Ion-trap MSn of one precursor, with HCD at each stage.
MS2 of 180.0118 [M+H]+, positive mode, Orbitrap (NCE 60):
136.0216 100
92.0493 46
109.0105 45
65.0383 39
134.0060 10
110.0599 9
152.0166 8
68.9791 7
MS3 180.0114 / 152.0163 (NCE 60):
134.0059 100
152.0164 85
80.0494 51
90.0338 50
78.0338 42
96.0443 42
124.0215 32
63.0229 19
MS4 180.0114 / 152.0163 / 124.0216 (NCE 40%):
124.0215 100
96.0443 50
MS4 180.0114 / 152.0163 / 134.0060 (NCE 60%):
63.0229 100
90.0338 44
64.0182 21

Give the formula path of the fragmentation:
C8H6NO2S+, minus CO gives C7H6NOS+, minus CO gives C6H6NS+
C8H6NO2S+, minus CO gives C7H6NOS+, minus H2O gives C7H4NS+
- Composition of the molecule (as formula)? C8H5NO2S
- SMILES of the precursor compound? O=C(O)c1cc2cccnc2s1
